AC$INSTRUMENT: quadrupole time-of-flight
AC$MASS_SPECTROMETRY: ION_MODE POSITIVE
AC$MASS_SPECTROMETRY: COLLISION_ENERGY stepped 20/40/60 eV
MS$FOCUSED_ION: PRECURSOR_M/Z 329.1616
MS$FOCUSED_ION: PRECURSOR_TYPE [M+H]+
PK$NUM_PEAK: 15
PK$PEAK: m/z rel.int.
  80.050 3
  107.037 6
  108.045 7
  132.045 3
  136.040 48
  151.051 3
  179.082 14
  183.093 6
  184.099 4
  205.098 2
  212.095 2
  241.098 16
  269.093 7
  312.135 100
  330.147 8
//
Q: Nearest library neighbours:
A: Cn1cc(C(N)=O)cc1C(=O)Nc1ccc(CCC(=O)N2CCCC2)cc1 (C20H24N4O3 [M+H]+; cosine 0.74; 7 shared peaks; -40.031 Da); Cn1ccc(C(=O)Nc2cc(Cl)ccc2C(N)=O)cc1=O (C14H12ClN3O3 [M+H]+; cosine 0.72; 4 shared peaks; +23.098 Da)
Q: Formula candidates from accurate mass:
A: C17H20N4O3 (+2.4 ppm), C13H24F3N2O2P (+4.8 ppm), C15H17FN8 (-5.2 ppm); 44 CHNOPSFCl formulas within 10 ppm
Q: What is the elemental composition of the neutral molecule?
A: C17H20N4O3
Q: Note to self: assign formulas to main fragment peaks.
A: 312.135 C17H18N3O3+, 269.093 C15H13N2O3+, 241.098 C14H13N2O2+, 136.040 C7H6NO2+, 108.045 C6H6NO+
Q: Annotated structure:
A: CN(C)C(=O)Cc1ccc(NC(=O)c2cc(C(N)=O)cn2C)cc1
